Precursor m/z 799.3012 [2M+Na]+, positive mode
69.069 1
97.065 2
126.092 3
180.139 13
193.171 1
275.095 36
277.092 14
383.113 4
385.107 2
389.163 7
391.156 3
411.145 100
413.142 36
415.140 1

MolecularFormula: C21H25ClN2O3
Peak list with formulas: 383.113 C19H21ClN2NaO3+, 275.095 C15H16ClN2O+, 180.139 C11H18NO+
Tentative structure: CN(CC1CCCN1C(=O)C1(C)CCC1)C(=O)c1cc2cccc(Cl)c2o1
Instrument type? Bruker timsTOF Pro 2
CE: 60 eV
Collision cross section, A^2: 277.1
